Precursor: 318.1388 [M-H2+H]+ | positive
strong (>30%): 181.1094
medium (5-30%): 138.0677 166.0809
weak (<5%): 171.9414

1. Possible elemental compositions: C15H21N5OS (+1.5 ppm), C14H23ClFN3O2 (+2.8 ppm), C13H23FN3O3P (+3.3 ppm); 32 CHNOPSFCl formulas within 10 ppm
2. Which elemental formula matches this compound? C15H21N5OS
3. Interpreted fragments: 181.1094 C8H13N4O+; 138.0677 C6H8N3O+
4. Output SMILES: Cc1nn(C)cc1NC(=O)NCCN1CCc2sccc2C1
5. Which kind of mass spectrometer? Bruker timsTOF Pro 2
6. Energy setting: 40 eV
7. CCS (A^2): 174.1
